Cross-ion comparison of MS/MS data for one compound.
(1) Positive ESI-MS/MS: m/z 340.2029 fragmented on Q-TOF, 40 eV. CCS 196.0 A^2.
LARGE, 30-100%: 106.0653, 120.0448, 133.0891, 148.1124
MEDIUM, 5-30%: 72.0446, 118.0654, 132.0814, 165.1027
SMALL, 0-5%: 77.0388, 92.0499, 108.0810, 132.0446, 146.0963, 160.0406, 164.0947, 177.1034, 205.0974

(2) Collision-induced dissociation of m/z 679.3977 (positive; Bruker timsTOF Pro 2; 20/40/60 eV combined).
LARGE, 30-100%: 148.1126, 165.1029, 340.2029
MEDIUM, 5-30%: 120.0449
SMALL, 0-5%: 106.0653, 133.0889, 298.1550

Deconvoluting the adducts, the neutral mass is 339.1956 from 340.2029 as [M+H]+; 339.1952 from 679.3977 as [2M+H]+.
1. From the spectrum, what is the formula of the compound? C20H25N3O2
2. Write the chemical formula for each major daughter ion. from the [2M+H]+ precursor, 340.2029 C20H26N3O2+, 298.1550 C17H20N3O2+, 165.1029 C9H13N2O+, 148.1126 C10H14N+, 120.0449 C7H6NO+
3. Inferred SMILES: CC(C)c1ccccc1NCC(=O)Nc1ccc(C(=O)N(C)C)cc1
